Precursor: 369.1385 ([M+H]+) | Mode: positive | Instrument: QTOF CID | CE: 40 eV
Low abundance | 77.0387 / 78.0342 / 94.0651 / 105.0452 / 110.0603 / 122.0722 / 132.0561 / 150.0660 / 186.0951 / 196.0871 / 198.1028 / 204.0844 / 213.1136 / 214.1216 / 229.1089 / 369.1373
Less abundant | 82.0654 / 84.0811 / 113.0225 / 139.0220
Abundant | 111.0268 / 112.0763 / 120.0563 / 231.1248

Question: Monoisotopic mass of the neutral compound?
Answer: 368.1307
Question: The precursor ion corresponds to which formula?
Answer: C19H21N4O2S+
Question: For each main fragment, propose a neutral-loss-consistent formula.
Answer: 231.1248 C12H15N4O+, 120.0563 C6H6N3+, 111.0268 C6H7S+
Question: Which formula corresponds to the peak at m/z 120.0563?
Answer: C6H6N3+
Question: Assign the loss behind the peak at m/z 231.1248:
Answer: C7H6OS
Question: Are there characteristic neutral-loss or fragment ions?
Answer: 84.0811 = tetrahydropyridinium (piperidine type)
Question: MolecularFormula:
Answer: C19H20N4O2S
Question: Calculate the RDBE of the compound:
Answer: 12
Question: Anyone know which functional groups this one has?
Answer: amide; pyridine; piperidine; thiophene
Question: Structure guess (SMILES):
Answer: Cc1sccc1CC(=O)N1CCC(c2nc(-c3ccccn3)no2)CC1
